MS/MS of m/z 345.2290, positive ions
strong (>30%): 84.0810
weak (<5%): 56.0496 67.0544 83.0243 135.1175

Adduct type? [M+H]+. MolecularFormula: C19H28N4O2. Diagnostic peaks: 84.0810 = tetrahydropyridinium (piperidine type). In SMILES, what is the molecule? Cc1noc(C2CCCCN2C(=O)NC2CC3CC2C2CCCC32)n1. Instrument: Orbitrap ID-X. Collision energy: 60% (normalized).
